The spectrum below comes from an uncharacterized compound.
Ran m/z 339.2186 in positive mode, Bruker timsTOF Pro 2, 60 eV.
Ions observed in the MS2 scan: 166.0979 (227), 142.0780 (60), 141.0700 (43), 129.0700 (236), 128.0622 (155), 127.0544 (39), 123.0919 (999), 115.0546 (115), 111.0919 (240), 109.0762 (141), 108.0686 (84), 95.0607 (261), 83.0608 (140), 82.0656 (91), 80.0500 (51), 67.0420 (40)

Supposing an [M+H]+ ion, M works out to 339.2186 - 1.0073 = 338.2113 Da.
Within 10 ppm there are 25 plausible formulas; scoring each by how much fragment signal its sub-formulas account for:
C17H27FN4O2 -1.4 ppm, 97%
C20H26N4O +2.0 ppm, 100%
C18H31N2O2P -2.9 ppm, 89%
C13H23FN10 +6.5 ppm, 92%
C17H30N4OS -8.0 ppm, 97%
Result: C20H26N4O (+2.0 ppm, RDBE 10). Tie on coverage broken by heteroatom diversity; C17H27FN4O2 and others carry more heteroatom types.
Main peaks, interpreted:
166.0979 C8H12N3O+, loss of C12H15N
129.0700 C10H9+, loss of C10H18N4O
123.0919 C7H11N2+, loss of C13H16N2O
111.0919 C6H11N2+, loss of C14H16N2O
95.0607 C5H7N2+, loss of C15H20N2O
Fragment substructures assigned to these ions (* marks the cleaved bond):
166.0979 *C(=O)NCc1cn(C)nc1CC
129.0700 *CC1(*)CCc2ccccc21
123.0919 *Cc1cn(C)nc1CC
111.0919 *c1cn(C)nc1CC
Identity: 3-({2',3'-dihydrospiro[cyclopropane-1,1'-inden]-3-yl}methyl)-1-[(3-ethyl-1-methyl-1H-pyrazol-4-yl)methyl]urea, C20H26N4O, structure CCc1nn(C)cc1CNC(=O)NCC1CC12CCc1ccccc12.
